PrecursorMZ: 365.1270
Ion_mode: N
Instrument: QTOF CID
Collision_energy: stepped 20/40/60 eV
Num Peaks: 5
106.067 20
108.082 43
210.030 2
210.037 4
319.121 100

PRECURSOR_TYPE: [M+HCOO]-. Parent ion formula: C18H22ClN2O4-. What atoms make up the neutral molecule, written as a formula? C17H21ClN2O2. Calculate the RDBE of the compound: 8. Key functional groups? amide, nitrile, benzene ring, aryl chloride. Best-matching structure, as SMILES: CCOc1ccc(CNC(=O)C2(C#N)CCCCC2)cc1Cl.
